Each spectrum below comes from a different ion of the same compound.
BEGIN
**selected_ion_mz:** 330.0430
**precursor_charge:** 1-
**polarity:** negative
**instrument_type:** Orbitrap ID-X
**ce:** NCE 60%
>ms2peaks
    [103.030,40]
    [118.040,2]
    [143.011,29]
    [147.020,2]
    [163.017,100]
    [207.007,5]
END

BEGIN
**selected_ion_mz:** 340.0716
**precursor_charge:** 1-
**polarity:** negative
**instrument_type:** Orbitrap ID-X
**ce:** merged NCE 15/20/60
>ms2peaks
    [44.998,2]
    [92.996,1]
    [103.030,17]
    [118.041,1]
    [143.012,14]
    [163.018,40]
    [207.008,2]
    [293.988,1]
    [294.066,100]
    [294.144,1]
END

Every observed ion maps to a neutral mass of 295.0736 from 330.0430 as [M+Cl]-; 295.0734 from 340.0716 as [M+HCOO]-.
Question: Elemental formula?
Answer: C14H9F4N3
Question: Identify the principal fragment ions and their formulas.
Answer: from the [M+Cl]- precursor, 163.017 C7H3F4-; 143.011 C7H2F3-; 103.030 C6H3N2-
Question: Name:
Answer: 5-({[3-fluoro-5-(trifluoromethyl)phenyl]methyl}amino)pyridine-2-carbonitrile
Question: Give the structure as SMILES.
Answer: N#Cc1ccc(NCc2cc(F)cc(C(F)(F)F)c2)cn1
